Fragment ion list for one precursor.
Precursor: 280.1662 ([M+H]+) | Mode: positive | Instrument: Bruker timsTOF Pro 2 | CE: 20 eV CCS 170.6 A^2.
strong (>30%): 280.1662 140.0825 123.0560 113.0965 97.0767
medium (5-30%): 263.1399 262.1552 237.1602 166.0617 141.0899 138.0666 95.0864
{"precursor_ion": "C14H22N3O3+", "neutral_losses": "H3N (ammonia) to 263.1399, H2O (water) to 262.1552, CHNO (isocyanic acid) to 237.1602", "formula": "C14H21N3O3", "groups": "amide", "name": "4-(2-ethyloxane-3-amido)-1-methyl-1H-pyrrole-2-carboxamide", "smiles": "CCC1OCCCC1C(=O)Nc1cc(C(N)=O)n(C)c1"}
